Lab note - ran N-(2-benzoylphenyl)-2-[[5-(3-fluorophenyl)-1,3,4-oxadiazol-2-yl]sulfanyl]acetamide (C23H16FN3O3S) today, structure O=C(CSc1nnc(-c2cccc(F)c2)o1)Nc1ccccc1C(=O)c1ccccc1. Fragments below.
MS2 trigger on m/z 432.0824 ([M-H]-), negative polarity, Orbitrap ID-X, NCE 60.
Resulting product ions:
m/z 41.998 (36); m/z 57.975 (100); m/z 95.030 (9); m/z 107.029 (10); m/z 115.981 (13); m/z 117.045 (6)
m/z 135.036 (8); m/z 163.030 (57); m/z 178.041 (4); m/z 195.002 (16); m/z 213.037 (11); m/z 221.071 (74)
